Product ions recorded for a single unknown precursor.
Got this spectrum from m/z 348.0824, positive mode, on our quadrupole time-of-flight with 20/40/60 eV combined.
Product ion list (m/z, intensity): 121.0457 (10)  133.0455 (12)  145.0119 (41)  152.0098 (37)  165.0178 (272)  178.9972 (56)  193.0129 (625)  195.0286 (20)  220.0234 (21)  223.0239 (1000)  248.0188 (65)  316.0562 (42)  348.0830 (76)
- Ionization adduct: [M+H]+
- Characteristic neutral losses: CH4O (methanol) to 316.0562
- Deduce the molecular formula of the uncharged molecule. C16H14FN3O3S
- Can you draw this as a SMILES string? COC(=O)c1sc2cccc(F)c2c1CNC(=O)Cn1cccn1
